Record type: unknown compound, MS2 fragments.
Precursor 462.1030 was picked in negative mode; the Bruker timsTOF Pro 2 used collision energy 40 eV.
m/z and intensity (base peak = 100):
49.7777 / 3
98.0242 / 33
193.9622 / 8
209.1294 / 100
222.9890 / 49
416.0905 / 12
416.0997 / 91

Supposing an [M+HCOO]- ion, M works out to 462.1030 - 44.9982 = 417.1048 Da.
Allowing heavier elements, C20H24BrN3O2 fits at -0.9 ppm (RDBE 10).
Interpreting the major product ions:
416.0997 C20H23BrN3O2-, loss of formic acid from the adduct (CH2O2)
222.9890 C9H8BrN2-, loss of C12H17NO4
209.1294 C11H17N2O2-, loss of C10H8BrNO2
193.9622 C8H5BrN-, loss of C13H20N2O4
98.0242 C4H4NO2-, loss of C17H21BrN2O2
Pieces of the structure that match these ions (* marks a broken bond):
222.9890 *NCc1cc2cc(Br)ccc2[nH]1
209.1294 *NC(=O)C1CC(=O)N(C2CCCCC2)C1
193.9622 *c1cc2cc(Br)ccc2[nH]1
Taken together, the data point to O=C(NCc1cc2cc(Br)ccc2[nH]1)C1CC(=O)N(C2CCCCC2)C1 (C20H24BrN3O2).
